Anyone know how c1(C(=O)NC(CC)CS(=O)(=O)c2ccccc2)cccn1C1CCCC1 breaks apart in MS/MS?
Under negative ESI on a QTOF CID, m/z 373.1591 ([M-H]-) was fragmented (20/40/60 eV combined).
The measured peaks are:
141.0014, 100 (C6H5O2S-); 155.0170, 32 (C7H7O2S-);
77.0401, 7 (C6H5-); 78.9863, 5 (CH3O2S-);
373.1602, 3 (C20H25N2O3S-); 93.0347, 3
CCS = 186.6
